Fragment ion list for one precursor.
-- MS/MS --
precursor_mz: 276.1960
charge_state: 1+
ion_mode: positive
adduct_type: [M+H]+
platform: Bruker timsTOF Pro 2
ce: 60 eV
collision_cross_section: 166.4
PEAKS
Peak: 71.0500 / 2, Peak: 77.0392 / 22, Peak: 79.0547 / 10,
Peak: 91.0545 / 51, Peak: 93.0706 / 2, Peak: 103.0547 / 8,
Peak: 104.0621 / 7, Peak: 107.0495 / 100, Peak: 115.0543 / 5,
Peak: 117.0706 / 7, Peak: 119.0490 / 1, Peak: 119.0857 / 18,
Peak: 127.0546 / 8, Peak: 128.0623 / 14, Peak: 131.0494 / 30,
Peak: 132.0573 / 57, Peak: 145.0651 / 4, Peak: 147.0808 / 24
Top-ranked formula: C17H25NO2. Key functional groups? phenol; secondary amine; benzene ring. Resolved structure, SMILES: CCC(NC1CCCc2ccc(O)cc21)C1CCCO1.
